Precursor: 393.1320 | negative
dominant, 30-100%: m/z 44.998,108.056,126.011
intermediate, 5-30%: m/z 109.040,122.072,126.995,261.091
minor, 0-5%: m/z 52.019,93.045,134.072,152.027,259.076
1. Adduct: [M+HCOO]-
2. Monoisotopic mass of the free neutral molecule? 348.1353
3. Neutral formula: C17H21ClN4O2
4. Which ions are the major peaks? 126.995 C6H4ClO-; 122.072 C6H8N3-; 108.056 C5H6N3-
5. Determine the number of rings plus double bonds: 9
6. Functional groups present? amide, benzene ring, aryl chloride
7. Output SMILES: CC(C)(Oc1ccc(Cl)cc1)C(=O)NCCNc1ccc(C)nn1
8. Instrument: Orbitrap ID-X
9. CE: 60% (normalized)
